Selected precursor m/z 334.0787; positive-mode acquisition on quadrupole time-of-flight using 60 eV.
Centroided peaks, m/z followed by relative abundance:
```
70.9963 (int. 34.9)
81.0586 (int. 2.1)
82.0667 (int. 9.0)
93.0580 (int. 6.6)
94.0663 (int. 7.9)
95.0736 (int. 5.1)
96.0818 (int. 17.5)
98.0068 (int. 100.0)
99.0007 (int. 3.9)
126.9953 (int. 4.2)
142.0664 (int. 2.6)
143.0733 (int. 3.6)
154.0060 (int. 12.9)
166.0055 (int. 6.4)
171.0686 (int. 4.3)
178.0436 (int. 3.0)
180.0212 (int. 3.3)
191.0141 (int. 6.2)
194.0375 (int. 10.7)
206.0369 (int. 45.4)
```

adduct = [M+H]+
neutral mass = 333.0703
precursor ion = C16H17ClN3OS+
fragments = 206.0369 C11H9ClNO+, 154.0060 C7H5ClNO+, 98.0068 C4H4NS+, 96.0818 C6H10N+, 82.0667 C5H8N+
formula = C16H16ClN3OS
rdbe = 10
groups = tertiary amine; benzene ring; piperidine; thiazole; aryl chloride
smiles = c1(Cl)ccc2oc(C3CCN(Cc4cscn4)CC3)nc2c1
